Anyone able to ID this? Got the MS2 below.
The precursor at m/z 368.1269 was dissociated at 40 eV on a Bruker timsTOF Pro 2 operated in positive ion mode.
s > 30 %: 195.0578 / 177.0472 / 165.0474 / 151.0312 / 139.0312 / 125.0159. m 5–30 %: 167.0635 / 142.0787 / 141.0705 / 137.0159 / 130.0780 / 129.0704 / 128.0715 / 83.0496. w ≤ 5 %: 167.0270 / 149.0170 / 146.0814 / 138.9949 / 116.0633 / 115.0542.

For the [M+H]+ case the neutral comes to 368.1269 - 1.0073 = 367.1196 Da.
Within 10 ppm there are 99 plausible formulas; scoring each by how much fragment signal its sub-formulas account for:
C18H18N5O2P -0.5 ppm, 100%
C14H15F2N7O3 -2.2 ppm, 100%
C18H22ClNO5 +2.7 ppm, 100%
C17H22NO6P +3.1 ppm, 100%
Fragments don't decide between C18H22ClNO5 and C18H18N5O2P here. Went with C18H22ClNO5 (+2.7 ppm, RDBE 8).
Which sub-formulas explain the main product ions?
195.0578 C11H12ClO+, loss of C7H11NO4
177.0472 C11H10Cl+, loss of C7H13NO5
165.0474 C10H10Cl+, loss of C8H13NO5
151.0312 C9H8Cl+, loss of C9H15NO5
142.0787 C11H10+, loss of C7H13ClNO5
139.0312 C8H8Cl+, loss of C10H15NO5
125.0159 C7H6Cl+, loss of C11H17NO5; chlorobenzyl
Our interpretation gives 2-{4-[4-(3-chlorophenyl)oxane-4-carbonyl]morpholin-2-yl}acetic acid (C18H22ClNO5): O=C(O)CC1CN(C(=O)C2(c3cccc(Cl)c3)CCOCC2)CCO1
